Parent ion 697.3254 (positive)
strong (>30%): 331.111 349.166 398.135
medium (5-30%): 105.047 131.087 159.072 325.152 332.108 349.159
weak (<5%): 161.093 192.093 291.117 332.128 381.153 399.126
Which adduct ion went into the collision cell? [2M+H]+
Determine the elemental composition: C20H20N4O2
Substructures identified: amide, benzene ring, pyridine
Best-matching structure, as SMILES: Cc1cccc(C2(C(=O)N(C)Cc3nc(-c4cccnc4)no3)CC2)c1
Instrument: Bruker timsTOF Pro 2
CE: stepped 20/40/60 eV
Collision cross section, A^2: 260.9
